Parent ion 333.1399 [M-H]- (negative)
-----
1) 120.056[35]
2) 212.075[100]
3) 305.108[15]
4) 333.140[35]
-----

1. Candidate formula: C16H22N4O2S
2. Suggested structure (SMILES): n1c[nH]c(C2(NS(=O)(=O)c3ccc(CC)c(CC)c3)CCC2)n1
3. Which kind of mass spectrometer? Bruker timsTOF Pro 2
4. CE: 20 eV
5. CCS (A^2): 177.8
